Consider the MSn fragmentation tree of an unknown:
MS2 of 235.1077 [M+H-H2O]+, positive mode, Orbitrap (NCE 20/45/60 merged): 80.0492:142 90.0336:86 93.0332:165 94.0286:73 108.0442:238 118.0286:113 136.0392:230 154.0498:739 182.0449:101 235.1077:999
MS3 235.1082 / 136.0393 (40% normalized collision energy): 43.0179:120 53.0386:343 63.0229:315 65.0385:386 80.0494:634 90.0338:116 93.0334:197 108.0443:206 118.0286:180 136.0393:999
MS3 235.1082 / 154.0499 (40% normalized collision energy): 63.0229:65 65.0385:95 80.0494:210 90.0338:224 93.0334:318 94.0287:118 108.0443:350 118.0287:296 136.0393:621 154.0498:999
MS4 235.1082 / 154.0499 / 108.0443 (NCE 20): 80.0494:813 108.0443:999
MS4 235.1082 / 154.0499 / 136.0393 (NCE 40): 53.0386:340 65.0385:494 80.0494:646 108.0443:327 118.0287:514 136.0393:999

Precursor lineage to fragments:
C12H15N2O3+, minus C5H9NO gives C7H6NO2+
1. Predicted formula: C12H16N2O4
2. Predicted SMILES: CC(O)CN(C)C(=O)c1ccc(C(=O)O)c(C)n1
